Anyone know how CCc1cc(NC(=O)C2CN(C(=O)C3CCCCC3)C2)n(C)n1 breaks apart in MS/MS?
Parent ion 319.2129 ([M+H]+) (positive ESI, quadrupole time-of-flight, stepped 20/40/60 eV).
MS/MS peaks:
83.086:277 110.072:68 111.083:61 124.051:228 126.103:609 138.103:882 152.082:694 180.114:839 192.113:999 209.140:422 210.132:132 319.213:713
